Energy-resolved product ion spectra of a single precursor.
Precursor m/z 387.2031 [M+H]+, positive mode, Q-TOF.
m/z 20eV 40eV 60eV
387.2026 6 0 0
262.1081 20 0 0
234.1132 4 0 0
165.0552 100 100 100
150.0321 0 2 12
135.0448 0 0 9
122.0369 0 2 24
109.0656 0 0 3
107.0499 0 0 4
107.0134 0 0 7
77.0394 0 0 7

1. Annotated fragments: 262.1081 C14H16NO4+, 165.0552 C9H9O3+
2. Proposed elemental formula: C20H26N4O4
3. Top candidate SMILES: COc1ccc(C(=O)N2CCCC2C(=O)NCc2cc(C)nn2C)c(OC)c1
